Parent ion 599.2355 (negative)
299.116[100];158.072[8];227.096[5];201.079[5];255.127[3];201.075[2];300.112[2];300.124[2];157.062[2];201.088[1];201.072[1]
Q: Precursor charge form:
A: [2M-H]-
Q: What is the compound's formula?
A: C15H16N4O3
Q: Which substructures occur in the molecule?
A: carboxylic acid; amide; benzene ring
Q: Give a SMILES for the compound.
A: Cc1nnc(-c2ccc(C(=O)NC3CC(C(=O)O)C3)cc2)[nH]1
Q: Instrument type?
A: Bruker timsTOF Pro 2
Q: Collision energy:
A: 20/40/60 eV combined
Q: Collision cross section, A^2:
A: 237.5
